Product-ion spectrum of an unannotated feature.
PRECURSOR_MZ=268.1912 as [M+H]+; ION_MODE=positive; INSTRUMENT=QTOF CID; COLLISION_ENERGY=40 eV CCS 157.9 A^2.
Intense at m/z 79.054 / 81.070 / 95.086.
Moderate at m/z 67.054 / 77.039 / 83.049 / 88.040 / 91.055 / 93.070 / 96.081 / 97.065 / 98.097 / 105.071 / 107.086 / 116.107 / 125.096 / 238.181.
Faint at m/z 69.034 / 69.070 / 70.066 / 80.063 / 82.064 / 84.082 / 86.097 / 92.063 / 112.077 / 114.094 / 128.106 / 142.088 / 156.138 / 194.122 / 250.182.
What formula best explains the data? C15H25NO3
Canonical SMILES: O=C(N1CCCC(CO)C1)C1(C2CC2)CCOCC1
